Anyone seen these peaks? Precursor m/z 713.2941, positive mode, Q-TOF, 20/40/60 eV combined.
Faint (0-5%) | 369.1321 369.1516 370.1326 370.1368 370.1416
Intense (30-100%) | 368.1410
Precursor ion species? [2M+Na]+
Exact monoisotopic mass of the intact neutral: 345.1511
So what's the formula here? C18H23N3O2S
Formula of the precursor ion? C36H46N6NaO4S2+
